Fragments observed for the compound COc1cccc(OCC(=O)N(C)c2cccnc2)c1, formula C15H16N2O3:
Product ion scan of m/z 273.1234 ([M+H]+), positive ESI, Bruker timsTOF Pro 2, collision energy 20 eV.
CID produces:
strong (>30%): 137.060 [C8H9O2+] 149.072 [C8H9N2O+] 273.124 [C15H17N2O3+]
medium (5-30%): 107.061 [C6H7N2+] 109.077 [C6H9N2+] 121.077 [C7H9N2+] 245.129 [C14H17N2O2+]
weak (<5%): 96.045 109.065 [C7H9O+] 165.056 [C9H9O3+] 178.087 [C10H12NO2+]
